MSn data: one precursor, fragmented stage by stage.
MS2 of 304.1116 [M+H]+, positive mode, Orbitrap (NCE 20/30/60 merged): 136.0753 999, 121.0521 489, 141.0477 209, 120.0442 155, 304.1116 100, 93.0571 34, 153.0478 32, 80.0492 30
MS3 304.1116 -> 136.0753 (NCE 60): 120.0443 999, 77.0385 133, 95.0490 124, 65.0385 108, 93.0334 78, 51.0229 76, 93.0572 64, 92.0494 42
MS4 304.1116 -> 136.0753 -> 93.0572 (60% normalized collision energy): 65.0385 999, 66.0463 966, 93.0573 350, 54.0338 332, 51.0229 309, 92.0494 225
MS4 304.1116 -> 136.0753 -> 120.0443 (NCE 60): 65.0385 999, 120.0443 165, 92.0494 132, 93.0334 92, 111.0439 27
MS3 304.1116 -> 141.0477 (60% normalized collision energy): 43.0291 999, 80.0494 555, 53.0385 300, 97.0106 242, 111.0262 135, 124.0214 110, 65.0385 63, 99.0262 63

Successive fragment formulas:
C15H18N3O2S+ -(C7H8N2OS)-> C8H10NO+ -(C2H3O)-> C6H7N+
C15H18N3O2S+ -(C7H8N2OS)-> C8H10NO+ -(CH4)-> C7H6NO+
C15H18N3O2S+ -(C9H9NO2)-> C6H9N2S+
- Which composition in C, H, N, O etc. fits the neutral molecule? C15H17N3O2S
- SMILES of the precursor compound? COc1ccccc1NCC(=O)NN=Cc1sccc1C
- Give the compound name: 2-(2-methoxyanilino)-N'-[(3-methylthien-2-yl)methylene]acetohydrazide
